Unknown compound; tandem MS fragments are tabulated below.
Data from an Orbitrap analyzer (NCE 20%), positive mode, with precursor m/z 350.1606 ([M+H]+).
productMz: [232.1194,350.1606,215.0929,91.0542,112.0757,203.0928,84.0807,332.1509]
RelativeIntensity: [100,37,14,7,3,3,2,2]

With [M+H]+ as the ion type, we get M = 350.1606 - 1.0073 = 349.1533.
Formula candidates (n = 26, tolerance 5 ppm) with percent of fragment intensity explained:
C19H27NOS2 -0.2 ppm, 100%
C19H19N5O2 -1.6 ppm, 100%
C16H20FN5O3 -4.9 ppm, 100%
Rather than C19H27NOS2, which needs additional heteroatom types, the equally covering C19H19N5O2 is selected (-1.6 ppm, RDBE 13).
Sub-formulas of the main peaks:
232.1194 C11H14N5O+, loss of C8H6O
215.0929 C11H11N4O+, loss of C8H9NO
91.0542 C7H7+, loss of C12H13N5O2; benzyl/tropylium
Assign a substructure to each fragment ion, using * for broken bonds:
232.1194 *N1CCCC(c2nc(-c3cnccn3)no2)C1
215.0929 *CCCC(C*)c1nc(-c2cnccn2)no1
91.0542 *Cc1ccccc1
Note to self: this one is O=C(Cc1ccccc1)N1CCCC(c2nc(-c3cnccn3)no2)C1, C19H19N5O2.
